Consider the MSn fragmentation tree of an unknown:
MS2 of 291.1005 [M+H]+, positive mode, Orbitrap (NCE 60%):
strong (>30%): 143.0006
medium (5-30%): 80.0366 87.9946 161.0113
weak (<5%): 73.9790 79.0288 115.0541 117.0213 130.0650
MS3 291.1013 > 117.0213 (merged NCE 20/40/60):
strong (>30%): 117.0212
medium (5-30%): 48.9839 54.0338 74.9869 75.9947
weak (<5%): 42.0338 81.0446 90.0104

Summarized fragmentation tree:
C14H16ClN4O+ -(C10H10N2O)-> C4H6ClN2+
formula: C14H15ClN4O
smiles: Cn1ncc(Cl)c1C(=O)NC1Cc2ccccc2C1N
